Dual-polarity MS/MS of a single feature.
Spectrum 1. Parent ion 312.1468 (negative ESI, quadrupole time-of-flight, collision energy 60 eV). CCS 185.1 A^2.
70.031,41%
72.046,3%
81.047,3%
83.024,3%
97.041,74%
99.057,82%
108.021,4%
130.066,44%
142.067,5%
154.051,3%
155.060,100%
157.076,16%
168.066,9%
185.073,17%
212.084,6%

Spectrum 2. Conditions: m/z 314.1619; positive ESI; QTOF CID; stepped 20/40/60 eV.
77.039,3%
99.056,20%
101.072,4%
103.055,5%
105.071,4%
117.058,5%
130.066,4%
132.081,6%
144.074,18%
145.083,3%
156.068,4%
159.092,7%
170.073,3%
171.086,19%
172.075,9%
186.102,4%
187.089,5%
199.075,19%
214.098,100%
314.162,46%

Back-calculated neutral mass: 313.1541 from 312.1468 as [M-H]-, 313.1546 from 314.1619 as [M+H]+.
1. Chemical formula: C16H19N5O2
2. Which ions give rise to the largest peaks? from the [M+H]+ precursor, 214.098 C12H12N3O+, 159.092 C10H11N2+, 105.071 C8H9+, 103.055 C8H7+, 99.056 C4H7N2O+
3. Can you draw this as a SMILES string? Cc1ccc(-n2cc(NC(=O)N3CCNC(=O)C3)cn2)c(C)c1
